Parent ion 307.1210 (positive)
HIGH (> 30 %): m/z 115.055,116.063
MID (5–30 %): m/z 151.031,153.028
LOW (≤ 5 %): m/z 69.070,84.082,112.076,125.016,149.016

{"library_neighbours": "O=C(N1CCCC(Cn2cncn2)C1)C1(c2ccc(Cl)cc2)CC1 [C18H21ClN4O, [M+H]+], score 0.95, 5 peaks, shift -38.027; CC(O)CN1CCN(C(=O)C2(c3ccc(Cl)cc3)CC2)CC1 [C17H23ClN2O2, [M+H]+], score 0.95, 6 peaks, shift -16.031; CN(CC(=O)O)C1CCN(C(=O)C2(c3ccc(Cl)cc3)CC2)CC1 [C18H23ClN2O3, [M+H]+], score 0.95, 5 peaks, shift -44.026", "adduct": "[M+H]+", "formula": "C16H19ClN2O2", "fragments": "151.031 C9H8Cl+, 149.016 C9H6Cl+, 116.063 C9H8+, 115.055 C9H7+, 112.076 C6H10NO+", "smiles": "CC1(C(=O)NC2CCc3c(Cl)cccc32)CCC(=O)NC1", "name": "N-(4-chloro-2,3-dihydro-1H-inden-1-yl)-3-methyl-6-oxopiperidine-3-carboxamide", "instrument": "Bruker timsTOF Pro 2", "collision_energy": "60 eV", "ccs": "176.1"}
